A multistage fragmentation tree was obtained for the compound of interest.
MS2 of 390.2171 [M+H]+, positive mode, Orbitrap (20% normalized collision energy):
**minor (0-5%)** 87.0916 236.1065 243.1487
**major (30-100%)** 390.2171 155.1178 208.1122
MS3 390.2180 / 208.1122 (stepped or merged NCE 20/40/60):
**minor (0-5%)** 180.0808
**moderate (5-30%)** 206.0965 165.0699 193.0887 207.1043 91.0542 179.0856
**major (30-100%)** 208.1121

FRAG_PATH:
C24H28N3O2+, minus C9H14N2O2 gives C15H14N+
Q: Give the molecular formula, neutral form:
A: C24H27N3O2
Q: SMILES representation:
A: O=C(C1CC1)N1CCN(C(=O)C(c2ccccc2)N2CCc3ccccc32)CC1
